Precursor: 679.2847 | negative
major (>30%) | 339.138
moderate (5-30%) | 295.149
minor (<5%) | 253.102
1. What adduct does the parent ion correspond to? [2M-H]-
2. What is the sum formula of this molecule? C16H24N2O4S
3. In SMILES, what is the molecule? O=S(=O)(CCC)NC1CCN(Cc2ccccc2C(=O)O)CC1
4. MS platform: Bruker timsTOF Pro 2
5. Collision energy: 40 eV
6. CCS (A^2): 248.9
